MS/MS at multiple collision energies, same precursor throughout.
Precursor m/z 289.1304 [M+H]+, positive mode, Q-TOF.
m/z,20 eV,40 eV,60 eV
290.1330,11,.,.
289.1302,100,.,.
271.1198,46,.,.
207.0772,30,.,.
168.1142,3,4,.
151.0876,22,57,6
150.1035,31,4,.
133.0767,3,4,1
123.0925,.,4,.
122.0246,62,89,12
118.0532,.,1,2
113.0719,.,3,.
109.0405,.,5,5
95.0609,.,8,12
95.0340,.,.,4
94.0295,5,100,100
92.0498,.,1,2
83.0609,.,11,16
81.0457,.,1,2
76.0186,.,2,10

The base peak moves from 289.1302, C14H17N4O3+, at the lowest energy to 94.0295, C5H4NO+, at the highest.
FORMULA	C14H16N4O3
SMILES	Cn1nccc1C1OCCC1NC(=O)c1cncc(O)c1
NAME	5-hydroxy-N-[(2S,3S)-2-(1-methyl-1H-pyrazol-5-yl)oxolan-3-yl]pyridine-3-carboxamide
